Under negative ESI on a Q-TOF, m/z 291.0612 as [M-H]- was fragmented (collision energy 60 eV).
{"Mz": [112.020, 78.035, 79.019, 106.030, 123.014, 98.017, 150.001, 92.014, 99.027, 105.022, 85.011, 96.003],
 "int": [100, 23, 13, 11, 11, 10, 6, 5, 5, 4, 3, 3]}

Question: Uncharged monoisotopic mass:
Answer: 292.0682
Question: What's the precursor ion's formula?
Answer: C14H12FN2O2S-
Question: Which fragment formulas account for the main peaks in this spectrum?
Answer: 112.020 C8H2N-, 79.019 C5H3O-, 78.035 C5H4N-
Question: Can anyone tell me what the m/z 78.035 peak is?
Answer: C5H4N-
Question: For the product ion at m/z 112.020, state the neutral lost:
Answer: C6H10FNO2S
Question: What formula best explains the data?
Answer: C14H13FN2O2S
Question: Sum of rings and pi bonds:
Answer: 9
Question: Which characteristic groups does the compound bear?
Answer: amide, thioether, benzene ring, pyridine, aryl fluoride
Question: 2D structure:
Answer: CSc1cccc(NC(=O)Cn2cc(F)ccc2=O)c1
